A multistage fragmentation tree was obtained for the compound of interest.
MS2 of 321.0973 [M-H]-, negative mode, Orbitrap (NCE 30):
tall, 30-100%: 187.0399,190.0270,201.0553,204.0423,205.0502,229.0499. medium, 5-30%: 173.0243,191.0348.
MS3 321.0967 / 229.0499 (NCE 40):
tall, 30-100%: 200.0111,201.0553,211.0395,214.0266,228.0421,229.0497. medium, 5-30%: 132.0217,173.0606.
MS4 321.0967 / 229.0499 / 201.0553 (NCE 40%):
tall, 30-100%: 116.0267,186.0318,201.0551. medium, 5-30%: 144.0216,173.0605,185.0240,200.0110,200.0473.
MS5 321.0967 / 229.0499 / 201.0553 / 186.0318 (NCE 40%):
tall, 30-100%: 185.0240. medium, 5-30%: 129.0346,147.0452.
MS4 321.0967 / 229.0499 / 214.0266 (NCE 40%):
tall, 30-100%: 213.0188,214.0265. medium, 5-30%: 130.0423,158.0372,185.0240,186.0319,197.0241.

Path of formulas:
C16H17O7-, minus C3H8O3 gives C13H9O4-, minus CO gives C12H9O3-, minus CH3 gives C11H6O3-
C16H17O7-, minus C3H8O3 gives C13H9O4-, minus CH3 gives C12H6O4-
Chemical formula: C16H18O7
Structural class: Naphthopyranones
Which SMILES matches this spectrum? CC1OC(CCO)CC2(O)C(=O)c3cccc(O)c3C(=O)C12O
